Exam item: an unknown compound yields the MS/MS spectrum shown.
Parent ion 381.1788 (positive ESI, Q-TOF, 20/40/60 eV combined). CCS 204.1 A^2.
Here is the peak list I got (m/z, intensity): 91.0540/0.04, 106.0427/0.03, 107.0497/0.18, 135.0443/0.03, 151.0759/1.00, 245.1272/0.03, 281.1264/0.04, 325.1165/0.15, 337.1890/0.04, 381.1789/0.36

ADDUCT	[M+Na]+
FORMULA	C20H26N2O4
SMILES	COc1ccc(COC(=O)c2cc(C3CC3)n(C(C)(C)C)n2)cc1OC
